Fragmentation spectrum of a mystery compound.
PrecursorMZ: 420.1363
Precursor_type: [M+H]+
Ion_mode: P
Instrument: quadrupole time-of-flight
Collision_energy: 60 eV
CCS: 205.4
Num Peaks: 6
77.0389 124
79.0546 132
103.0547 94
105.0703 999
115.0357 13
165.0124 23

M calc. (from [M+H]+): 420.1363 - 1.0073 = 419.1290 Da
Accurate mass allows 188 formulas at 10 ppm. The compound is C21H20F3N3OS (+2.6 ppm, 12 rings plus double bonds).
Taking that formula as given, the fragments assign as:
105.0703 C8H9+, loss of C13H12F3N3OS
103.0547 C8H7+, loss of C13H14F3N3OS
79.0546 C6H7+, loss of C15H14F3N3OS
77.0389 C6H5+, loss of C15H16F3N3OS; phenyl
Parts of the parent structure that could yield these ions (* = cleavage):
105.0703 *Cc1ccc(C)cc1
103.0547 *Cc1ccc(C)cc1
79.0546 *c1ccc(*)cc1
77.0389 *c1ccc(*)cc1
So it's Cc1ccc(Cn2nc(C)c3cc(C(=O)N4CC=C(C(F)(F)F)CC4)sc32)cc1, which fits C21H20F3N3OS.
